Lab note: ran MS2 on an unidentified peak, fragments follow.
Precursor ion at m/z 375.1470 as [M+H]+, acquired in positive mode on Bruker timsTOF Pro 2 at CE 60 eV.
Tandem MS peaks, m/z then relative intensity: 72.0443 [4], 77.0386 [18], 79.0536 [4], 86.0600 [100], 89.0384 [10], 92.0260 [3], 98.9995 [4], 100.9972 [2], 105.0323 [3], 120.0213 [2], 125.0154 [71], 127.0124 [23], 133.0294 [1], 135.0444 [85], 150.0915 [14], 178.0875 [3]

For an [M+H]+ ion, the uncharged species has mass 375.1470 - 1.0073 = 374.1397 Da.
Of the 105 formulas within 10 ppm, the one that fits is C20H23ClN2O3 (0.0 ppm, RDBE 10).
Breaking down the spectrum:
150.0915 C9H12NO+, loss of C11H12ClNO2
135.0444 C8H7O2+, loss of C12H17ClN2O
125.0154 C7H6Cl+, loss of C13H18N2O3; chlorobenzyl
89.0384 C7H5+, loss of C13H19ClN2O3
86.0600 C4H8NO+, loss of C16H16ClNO2
79.0536 C6H7+, loss of C14H17ClN2O3
77.0386 C6H5+, loss of C14H19ClN2O3; phenyl
Fragments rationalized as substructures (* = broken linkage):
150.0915 *c1ccccc1C(=O)N(*)CC
125.0154 *Cc1ccccc1Cl
89.0384 *Cc1ccccc1*
86.0600 *CC(=O)N(C)C
This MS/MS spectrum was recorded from CCN(Cc1ccccc1Cl)C(=O)c1ccccc1OCC(=O)N(C)C, which has the formula C20H23ClN2O3.
